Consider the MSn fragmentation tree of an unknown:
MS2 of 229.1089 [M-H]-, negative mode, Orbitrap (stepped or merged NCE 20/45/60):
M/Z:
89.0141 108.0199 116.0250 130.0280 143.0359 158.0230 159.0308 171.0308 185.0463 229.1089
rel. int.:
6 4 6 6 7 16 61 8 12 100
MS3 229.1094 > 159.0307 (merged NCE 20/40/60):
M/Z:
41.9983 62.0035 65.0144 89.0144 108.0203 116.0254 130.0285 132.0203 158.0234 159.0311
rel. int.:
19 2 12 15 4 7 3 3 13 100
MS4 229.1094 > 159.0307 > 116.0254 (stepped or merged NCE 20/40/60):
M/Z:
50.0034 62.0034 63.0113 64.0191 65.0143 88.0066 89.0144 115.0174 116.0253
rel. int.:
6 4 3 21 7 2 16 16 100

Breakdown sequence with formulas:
C12H13N4O- -(C5H10)-> C7H3N4O- -(CHNO)-> C6H2N3-
What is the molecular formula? C12H14N4O. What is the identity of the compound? Tirasemtiv. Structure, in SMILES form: C#Cc1cnc2[nH]c(=O)n(C(CC)CC)c2n1.
